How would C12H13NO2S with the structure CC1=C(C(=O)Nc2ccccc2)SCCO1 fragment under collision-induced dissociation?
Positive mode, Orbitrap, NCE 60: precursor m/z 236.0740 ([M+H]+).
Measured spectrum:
peaks:
- {x: 43.0178, i: 100}
- {x: 44.9793, i: 4}
- {x: 58.9949, i: 4}
- {x: 80.0493, i: 2}
- {x: 93.0572, i: 43}
- {x: 124.0216, i: 9}
- {x: 132.0444, i: 5}
- {x: 143.0162, i: 18}
